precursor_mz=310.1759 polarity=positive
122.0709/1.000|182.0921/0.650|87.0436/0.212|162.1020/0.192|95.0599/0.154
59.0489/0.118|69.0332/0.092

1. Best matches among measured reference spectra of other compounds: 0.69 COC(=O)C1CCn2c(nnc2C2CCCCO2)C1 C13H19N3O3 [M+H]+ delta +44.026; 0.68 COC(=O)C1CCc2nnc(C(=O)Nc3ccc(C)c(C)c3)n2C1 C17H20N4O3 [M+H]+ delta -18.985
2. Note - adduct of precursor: [M+H]+
3. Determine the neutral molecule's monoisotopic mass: 309.1689
4. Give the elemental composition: C15H23N3O4
5. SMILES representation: O(C(C)C)C1(c2nnc3n2CCC(C(=O)OC)C3)CCOC1
6. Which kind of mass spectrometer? Orbitrap ID-X
7. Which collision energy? NCE 60%
